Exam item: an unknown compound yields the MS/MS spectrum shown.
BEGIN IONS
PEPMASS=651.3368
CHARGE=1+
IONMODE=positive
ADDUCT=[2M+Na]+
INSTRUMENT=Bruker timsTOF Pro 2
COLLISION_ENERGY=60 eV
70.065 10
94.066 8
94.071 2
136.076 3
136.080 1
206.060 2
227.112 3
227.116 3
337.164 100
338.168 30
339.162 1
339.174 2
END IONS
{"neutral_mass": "314.1743", "precursor_ion": "C34H44N8NaO4+", "fragments": "337.164 C17H22N4NaO2+, 94.066 C6H8N+, 70.065 C4H8N+", "diagnostic_ions": "70.065 = pyrrolinium (proline/pyrrolidine immonium)", "formula": "C17H22N4O2", "rdbe": "9", "groups": "amide, pyrrolidine", "smiles": "CC(CC(=O)N1CCCC1c1noc(C2CC2)n1)n1cccc1"}
